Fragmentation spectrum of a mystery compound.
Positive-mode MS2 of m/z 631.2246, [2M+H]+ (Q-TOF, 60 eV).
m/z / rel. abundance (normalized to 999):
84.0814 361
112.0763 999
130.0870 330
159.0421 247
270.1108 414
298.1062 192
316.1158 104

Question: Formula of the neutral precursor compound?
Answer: C15H16F3NO3
Question: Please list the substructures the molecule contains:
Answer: carboxylic acid, amide, benzene ring, piperidine, trifluoromethyl
Question: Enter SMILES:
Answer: O=C(O)C1CCCN(C(=O)Cc2ccc(C(F)(F)F)cc2)C1
